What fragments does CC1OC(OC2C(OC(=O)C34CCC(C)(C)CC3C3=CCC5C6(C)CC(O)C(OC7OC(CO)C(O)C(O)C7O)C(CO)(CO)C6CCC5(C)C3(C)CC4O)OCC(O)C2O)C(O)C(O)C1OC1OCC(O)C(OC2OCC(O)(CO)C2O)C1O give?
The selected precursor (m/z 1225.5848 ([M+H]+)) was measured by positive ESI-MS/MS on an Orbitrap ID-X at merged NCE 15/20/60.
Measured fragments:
mid, 5-30% at m/z 105.0695.
high, above 30% of base peak at m/z 119.0852, 145.1009, 279.1075 [C11H19O8+], 485.3260, 503.3364, 521.3467, 667.4056 [C36H59O11+].
